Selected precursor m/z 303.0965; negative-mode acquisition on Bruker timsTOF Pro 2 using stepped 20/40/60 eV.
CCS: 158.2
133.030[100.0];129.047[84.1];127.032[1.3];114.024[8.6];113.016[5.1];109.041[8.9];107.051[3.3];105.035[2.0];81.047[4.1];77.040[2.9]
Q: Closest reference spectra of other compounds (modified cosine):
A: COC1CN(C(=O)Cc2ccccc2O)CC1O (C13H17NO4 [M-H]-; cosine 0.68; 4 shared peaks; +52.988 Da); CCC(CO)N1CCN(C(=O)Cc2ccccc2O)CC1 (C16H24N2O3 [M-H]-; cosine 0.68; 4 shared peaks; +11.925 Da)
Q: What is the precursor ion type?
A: [M-H]-
Q: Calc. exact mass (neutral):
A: 304.1035
Q: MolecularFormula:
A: C13H15F3N2O3
Q: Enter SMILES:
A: CN(CC(F)(F)F)C(=O)CNC(=O)Cc1ccccc1O
